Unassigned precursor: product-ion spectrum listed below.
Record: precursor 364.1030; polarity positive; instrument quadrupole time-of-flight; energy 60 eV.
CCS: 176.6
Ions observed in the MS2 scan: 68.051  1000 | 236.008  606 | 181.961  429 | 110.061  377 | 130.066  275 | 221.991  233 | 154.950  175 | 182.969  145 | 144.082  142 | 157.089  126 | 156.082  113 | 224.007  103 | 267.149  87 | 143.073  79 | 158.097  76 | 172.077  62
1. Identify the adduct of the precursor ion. [M+H]+
2. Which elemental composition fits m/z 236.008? C11H11BrN+
3. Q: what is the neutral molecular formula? C17H22BrN3O
4. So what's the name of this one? {[1-(4-bromophenyl)pyrrolidin-3-yl]methyl}[(3,5-dimethyl-1,2-oxazol-4-yl)methyl]amine
5. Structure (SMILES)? Cc1noc(C)c1CNCC1CCN(c2ccc(Br)cc2)C1
